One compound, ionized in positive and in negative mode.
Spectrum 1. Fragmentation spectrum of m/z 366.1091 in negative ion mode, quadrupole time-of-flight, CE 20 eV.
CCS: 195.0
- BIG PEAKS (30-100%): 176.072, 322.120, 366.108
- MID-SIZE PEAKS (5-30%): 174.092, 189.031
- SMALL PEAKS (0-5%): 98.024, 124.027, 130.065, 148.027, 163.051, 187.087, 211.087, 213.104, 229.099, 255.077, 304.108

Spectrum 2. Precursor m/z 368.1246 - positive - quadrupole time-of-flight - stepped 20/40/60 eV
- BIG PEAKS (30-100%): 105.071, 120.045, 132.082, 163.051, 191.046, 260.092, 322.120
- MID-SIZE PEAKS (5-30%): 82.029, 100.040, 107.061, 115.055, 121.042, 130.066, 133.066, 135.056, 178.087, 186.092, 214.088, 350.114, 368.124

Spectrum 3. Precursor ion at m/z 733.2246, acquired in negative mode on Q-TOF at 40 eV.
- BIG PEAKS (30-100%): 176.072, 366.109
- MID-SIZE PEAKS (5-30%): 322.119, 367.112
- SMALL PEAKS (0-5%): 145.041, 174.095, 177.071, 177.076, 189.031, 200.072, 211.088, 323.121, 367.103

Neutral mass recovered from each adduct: 367.1164 from 366.1091 as [M-H]-, 367.1173 from 368.1246 as [M+H]+, 367.1159 from 733.2246 as [2M-H]-.
1. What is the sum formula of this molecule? C19H17N3O5
2. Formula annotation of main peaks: from the [M-H]- precursor, 322.120 C18H16N3O3-, 189.031 C9H5N2O3-, 176.072 C10H10NO2-, 174.092 C11H12NO-, 98.024 C4H4NO2-
3. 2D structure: c1cccc2c1CN(C(=O)CCc1nc(-c3ccco3)no1)C(C(=O)O)C2
4. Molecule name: 2-{3-[3-(furan-2-yl)-1,2,4-oxadiazol-5-yl]propanoyl}-1,2,3,4-tetrahydroisoquinoline-3-carboxylic acid
